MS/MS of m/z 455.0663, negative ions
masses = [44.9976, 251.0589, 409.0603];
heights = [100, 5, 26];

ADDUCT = [M+HCOO]-
FORMULA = C17H16F2N4O2S2
FRAGMENTS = 409.0603 C17H15F2N4O2S2-
GROUPS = sulfonamide; thioether; benzene ring; pyridine; pyrrolidine; aryl fluoride
SMILES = O=S(=O)(c1cccn2c(SCc3cc(F)cc(F)c3)nnc12)N1CCCC1
NAME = 1-[(3-{[(3,5-DIFLUOROPHENYL)METHYL]SULFANYL}-[1,2,4]TRIAZOLO[4,3-A]PYRIDIN-8-YL)SULFONYL]PYRROLIDINE
INSTRUMENT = Orbitrap ID-X
COLLISION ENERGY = NCE 15%
